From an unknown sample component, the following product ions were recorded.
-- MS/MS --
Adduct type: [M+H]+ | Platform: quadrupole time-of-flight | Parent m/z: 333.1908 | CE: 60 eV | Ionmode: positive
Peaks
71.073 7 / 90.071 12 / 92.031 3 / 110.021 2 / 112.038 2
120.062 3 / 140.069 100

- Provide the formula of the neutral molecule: C15H23F3N4O
- Structure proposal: Cc1n[nH]cc1C1CCN(C(=O)C(C)N(C)CC(F)(F)F)CC1
